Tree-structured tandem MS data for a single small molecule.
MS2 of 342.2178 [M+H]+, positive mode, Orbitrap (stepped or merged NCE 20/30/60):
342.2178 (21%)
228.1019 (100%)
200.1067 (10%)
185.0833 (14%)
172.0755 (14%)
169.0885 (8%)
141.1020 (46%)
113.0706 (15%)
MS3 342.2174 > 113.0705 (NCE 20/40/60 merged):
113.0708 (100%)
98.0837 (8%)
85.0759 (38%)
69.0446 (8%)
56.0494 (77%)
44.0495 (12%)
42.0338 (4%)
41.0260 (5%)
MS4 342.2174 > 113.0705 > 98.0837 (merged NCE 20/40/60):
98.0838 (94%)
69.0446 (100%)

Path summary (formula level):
C20H28N3O2+ -(C15H19NO)-> C5H9N2O+
formula: C20H27N3O2
name: 1-[1-ETHYL-4-(4-METHOXYPHENYL)-1H-PYRROLE-2-CARBONYL]-4-METHYL-1,4-DIAZEPANE
smiles: CCn1cc(-c2ccc(OC)cc2)cc1C(=O)N1CCCN(C)CC1
